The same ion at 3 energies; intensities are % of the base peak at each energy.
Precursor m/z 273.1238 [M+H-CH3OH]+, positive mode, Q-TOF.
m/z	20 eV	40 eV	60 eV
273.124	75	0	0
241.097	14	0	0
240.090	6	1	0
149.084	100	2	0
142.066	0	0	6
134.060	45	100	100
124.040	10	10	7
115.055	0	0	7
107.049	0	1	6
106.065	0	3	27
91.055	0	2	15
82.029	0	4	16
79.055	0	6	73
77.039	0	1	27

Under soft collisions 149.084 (C9H11NO+) leads; under hard collisions 134.060 (C8H8NO+) leads.
1. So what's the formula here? C16H20N2O4
2. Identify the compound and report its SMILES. c1cc(CNC(=O)c2nc(C)oc2C)ccc1C(OC)OC
